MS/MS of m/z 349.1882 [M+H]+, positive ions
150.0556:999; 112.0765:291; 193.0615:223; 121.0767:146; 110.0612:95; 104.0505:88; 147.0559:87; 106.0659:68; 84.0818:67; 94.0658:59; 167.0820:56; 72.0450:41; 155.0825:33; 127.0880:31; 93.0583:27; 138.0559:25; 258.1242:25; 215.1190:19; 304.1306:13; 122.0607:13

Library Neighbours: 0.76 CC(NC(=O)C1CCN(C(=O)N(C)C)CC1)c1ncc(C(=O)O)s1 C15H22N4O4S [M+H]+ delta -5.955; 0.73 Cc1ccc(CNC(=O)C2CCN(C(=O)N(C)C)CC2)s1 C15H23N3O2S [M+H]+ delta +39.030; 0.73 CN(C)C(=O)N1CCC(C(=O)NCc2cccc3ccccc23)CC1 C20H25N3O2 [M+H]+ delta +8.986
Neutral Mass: 348.1798
Formula: C17H24N4O4
Fragments: 193.0615 C9H9N2O3+, 150.0556 C8H8NO2+, 112.0765 C6H10NO+
Diagnostic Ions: 84.0818 = tetrahydropyridinium (piperidine type)
Smiles: CN(C)C(=O)N1CCC(C(=O)NC(Cc2ccncc2)C(=O)O)CC1
Instrument: Bruker timsTOF Pro 2
Collision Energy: 40 eV
Ccs: 177.3
